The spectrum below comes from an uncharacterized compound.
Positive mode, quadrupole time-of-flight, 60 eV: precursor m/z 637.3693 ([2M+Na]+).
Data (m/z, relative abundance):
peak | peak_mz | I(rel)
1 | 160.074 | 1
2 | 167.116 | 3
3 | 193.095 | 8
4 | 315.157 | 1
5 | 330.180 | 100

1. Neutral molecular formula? C16H25N3O3
2. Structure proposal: CCC(C)NC(=O)CCNC(=O)NCc1ccccc1OC
